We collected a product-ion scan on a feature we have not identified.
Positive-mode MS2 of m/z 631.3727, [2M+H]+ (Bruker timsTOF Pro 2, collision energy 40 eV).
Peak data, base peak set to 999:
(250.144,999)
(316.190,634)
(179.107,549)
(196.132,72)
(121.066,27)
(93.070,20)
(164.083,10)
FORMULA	C19H25NO3
SMILES	COc1ccc(CC(C)NC(=O)C2CC3C=CC2C3)cc1OC
